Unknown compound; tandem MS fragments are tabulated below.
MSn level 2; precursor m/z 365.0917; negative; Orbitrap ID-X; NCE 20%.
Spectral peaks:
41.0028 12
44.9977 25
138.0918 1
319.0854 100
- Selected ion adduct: [M+HCOO]-
- Candidate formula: C16H17ClN2O3
- functional_groups: amide; benzene ring; aryl chloride
- What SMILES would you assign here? CC1(NC(=O)c2cc(-c3cccc(Cl)c3)no2)CCOCC1
